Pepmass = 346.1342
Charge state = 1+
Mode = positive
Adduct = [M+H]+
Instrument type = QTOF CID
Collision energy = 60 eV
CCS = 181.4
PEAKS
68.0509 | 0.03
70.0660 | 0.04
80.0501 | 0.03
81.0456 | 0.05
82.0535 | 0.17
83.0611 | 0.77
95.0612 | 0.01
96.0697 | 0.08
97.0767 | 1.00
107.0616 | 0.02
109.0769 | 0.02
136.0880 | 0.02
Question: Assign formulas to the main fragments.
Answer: 97.0767 C5H9N2+; 96.0697 C5H8N2+; 83.0611 C4H7N2+; 82.0535 C4H6N2+; 81.0456 C4H5N2+
Question: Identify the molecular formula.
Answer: C16H19N5O2S
Question: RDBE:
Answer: 10
Question: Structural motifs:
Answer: tertiary amine, nitrile, sulfonamide, benzene ring, piperazine, imidazole
Question: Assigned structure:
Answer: c1c(C#N)cccc1S(=O)(=O)N1CCN(C)C(c2nccn2C)C1
